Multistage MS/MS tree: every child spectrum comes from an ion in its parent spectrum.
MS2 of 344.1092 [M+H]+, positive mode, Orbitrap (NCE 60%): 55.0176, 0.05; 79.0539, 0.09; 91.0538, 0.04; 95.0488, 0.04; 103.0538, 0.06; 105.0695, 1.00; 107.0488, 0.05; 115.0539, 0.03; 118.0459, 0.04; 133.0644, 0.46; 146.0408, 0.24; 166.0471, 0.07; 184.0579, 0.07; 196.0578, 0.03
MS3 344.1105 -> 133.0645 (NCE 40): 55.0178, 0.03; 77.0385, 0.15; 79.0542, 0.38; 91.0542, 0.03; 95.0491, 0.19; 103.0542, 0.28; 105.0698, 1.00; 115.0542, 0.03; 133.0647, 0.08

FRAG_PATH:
C16H17F3NO4+ -(C7H8F3NO3)-> C9H9O+
1. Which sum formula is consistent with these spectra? C16H16F3NO4
2. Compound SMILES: N1(C(=O)C2COc3ccccc3C2)CCC(C(=O)O)(C(F)(F)F)C1
